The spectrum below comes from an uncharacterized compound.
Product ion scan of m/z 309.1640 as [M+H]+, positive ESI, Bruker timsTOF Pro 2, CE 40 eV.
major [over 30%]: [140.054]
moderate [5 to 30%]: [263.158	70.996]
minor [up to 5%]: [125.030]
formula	C16H24N2O2S
name	1-[(2-propyl-1,3-thiazol-4-yl)methyl]-octahydro-1H-indole-2-carboxylic acid
smiles	CCCc1nc(CN2C(C(=O)O)CC3CCCCC32)cs1
